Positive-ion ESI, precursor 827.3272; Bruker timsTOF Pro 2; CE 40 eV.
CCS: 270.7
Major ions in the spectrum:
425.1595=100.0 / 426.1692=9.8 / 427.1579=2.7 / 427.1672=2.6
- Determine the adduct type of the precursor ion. [2M+Na]+
- Which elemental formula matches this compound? C23H22N4O3
